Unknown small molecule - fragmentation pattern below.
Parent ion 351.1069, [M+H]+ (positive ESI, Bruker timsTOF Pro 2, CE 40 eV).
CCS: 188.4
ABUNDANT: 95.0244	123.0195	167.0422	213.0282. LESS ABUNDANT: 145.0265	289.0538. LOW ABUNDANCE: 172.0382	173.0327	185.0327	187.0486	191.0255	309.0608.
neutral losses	C3H6 (propene) to 309.0608
formula	C16H13F3N4O2
name	2-propyl-6-{3-[3-(trifluoromethyl)phenyl]-1,2,4-oxadiazol-5-yl}-2,3-dihydropyridazin-3-one
smiles	c1ccc(-c2noc(-c3ccc(=O)n(CCC)n3)n2)cc1C(F)(F)F
